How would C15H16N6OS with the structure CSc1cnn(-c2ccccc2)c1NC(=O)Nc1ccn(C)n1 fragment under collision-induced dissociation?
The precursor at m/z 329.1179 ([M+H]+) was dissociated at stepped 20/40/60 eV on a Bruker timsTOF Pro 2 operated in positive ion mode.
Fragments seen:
| M/Z | height |
| ----- | ----- |
| 98.071 | 1.00 |
| 124.051 | 0.30 |
| 131.061 | 0.09 |
| 132.068 | 0.11 |
| 158.071 | 0.07 |
| 159.080 | 0.18 |
| 162.027 | 0.07 |
| 185.059 | 0.20 |
| 206.075 | 0.37 |
| 217.031 | 0.07 |
| 232.054 | 0.33 |
| 329.118 | 0.12 |
